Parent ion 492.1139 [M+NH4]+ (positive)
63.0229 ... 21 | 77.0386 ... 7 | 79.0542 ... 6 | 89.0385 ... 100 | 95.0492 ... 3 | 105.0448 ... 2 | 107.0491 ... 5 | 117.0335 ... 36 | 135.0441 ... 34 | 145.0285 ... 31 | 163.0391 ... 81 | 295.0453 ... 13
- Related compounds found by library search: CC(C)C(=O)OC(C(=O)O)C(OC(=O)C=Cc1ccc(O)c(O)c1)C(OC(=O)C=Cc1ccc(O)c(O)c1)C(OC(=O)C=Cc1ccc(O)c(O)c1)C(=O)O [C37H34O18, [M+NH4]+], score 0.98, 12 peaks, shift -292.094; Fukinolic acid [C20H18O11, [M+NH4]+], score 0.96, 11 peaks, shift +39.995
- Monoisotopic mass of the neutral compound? 474.0798
- Possible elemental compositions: C22H18O12 (+0.5 ppm), C33H15O2P (-1.9 ppm), C12H15F4N8O6P (+2.6 ppm), C10H17F6N8O3PS (+3.1 ppm), C17H18F4O11 (+3.3 ppm); 239 CHNOPSFCl formulas within 5 ppm
- Deduce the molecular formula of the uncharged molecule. C22H18O12
- Any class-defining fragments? 163.0391 = caffeoyl acylium; 77.0386 = phenyl
- How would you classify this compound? Tetracarboxylic acids and derivatives
- Biosynthesis-based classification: Shikimates and Phenylpropanoids; Phenylpropanoids (C6-C3); Cinnamic acids and derivatives
- Candidate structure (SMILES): O=C(C=Cc1ccc(O)c(O)c1)OC(C(=O)O)C(OC(=O)C=Cc1ccc(O)c(O)c1)C(=O)O
- Identify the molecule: Chicoric acid
- MS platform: Orbitrap ID-X, MSn scans merged into one pseudo-MS2
- Energy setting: merged NCE 15/20/40/60
